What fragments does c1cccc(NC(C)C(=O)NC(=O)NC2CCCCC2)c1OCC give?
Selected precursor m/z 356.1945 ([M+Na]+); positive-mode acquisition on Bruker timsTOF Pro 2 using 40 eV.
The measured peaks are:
m/z       height
164.1078  999
186.0899  827
257.0896  107
135.0655  69
67.0178   67
121.0634  50
134.0590  38
257.0993  37
92.0487   32
136.0758  32
165.1055  32
188.0890  29
166.1079  23
91.0553   22
161.0912  21
